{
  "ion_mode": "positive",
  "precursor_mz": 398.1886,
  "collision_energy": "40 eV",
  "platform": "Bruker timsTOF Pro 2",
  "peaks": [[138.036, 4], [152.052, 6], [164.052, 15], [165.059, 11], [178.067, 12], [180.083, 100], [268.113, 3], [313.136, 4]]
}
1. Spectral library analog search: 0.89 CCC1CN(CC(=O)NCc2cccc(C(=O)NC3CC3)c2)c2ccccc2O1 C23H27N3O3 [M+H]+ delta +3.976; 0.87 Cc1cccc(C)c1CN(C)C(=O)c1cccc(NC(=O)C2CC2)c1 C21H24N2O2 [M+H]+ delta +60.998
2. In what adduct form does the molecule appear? [M+H]+
3. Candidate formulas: C20H29FNO4P (-1.3 ppm), C22H24FN3O3 (+2.9 ppm), C14H29ClFN7OS (-3.4 ppm), C22H27ClF3N (+7.3 ppm); 82 CHNOPSFCl formulas within 10 ppm
4. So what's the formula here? C22H24FN3O3
5. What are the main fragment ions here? 180.083 C10H11FNO+, 178.067 C10H9FNO+, 164.052 C9H7FNO+
6. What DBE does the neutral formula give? 12
7. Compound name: N-cyclopropyl-3-{[2-(8-fluoro-2-methyl-3,4-dihydro-2H-1,4-benzoxazin-4-yl)acetamido]methyl}benzamide
8. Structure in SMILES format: CC1CN(CC(=O)NCc2cccc(C(=O)NC3CC3)c2)c2cccc(F)c2O1
